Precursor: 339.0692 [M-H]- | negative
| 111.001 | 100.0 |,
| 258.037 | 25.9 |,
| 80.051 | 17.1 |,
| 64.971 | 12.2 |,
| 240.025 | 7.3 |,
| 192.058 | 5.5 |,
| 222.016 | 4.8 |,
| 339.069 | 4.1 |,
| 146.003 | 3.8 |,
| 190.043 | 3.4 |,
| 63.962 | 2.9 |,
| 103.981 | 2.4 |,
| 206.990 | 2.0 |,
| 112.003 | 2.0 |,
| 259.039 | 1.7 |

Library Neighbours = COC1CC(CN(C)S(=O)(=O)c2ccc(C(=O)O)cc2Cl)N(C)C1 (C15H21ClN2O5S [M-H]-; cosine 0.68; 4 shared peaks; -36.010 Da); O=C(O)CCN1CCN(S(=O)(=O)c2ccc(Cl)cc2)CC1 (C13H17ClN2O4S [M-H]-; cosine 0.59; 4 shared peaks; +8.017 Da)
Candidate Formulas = C14H17ClN4O2S (+1.2 ppm), C12H8N10O3 (-4.7 ppm), C13H6F2N10 (+5.8 ppm), C9H14F6N4OS (-8.2 ppm), C10H19ClF2O8 (+8.3 ppm); 108 CHNOPSFCl formulas within 10 ppm
Formula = C14H17ClN4O2S
Fragments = 258.037 C11H13ClNO2S-; 111.001 C6H4Cl-; 80.051 C5H6N-
Smiles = CC1CC1C(NS(=O)(=O)c1cnnn1C)c1ccc(Cl)cc1
Instrument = Bruker timsTOF Pro 2
Collision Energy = 40 eV
Ccs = 174.7
